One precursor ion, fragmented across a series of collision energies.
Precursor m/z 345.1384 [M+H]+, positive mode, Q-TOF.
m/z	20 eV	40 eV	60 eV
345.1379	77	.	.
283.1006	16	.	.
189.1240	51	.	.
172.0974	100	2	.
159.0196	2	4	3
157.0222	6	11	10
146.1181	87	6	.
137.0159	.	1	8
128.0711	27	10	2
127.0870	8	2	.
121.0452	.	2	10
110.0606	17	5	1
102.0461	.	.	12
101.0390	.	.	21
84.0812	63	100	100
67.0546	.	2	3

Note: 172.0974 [C8H14NO3+] is the top peak at low CE, replaced by 84.0812 [C5H10N+] once the energy is high.
- Determine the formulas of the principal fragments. 283.1006 C14H17ClFN2O+; 189.1240 C8H17N2O3+; 172.0974 C8H14NO3+; 157.0222 C8H7ClF+; 146.1181 C7H16NO2+; 128.0711 C6H10NO2+; 110.0606 C6H8NO+; 102.0461 C8H6+
- Deduce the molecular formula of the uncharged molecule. C16H22ClFN2O3
- Output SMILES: C1(OCCO)CCCN(C(=O)NC(C)c2c(F)cccc2Cl)C1
- Known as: N-[1-(2-chloro-6-fluorophenyl)ethyl]-3-(2-hydroxyethoxy)piperidine-1-carboxamide
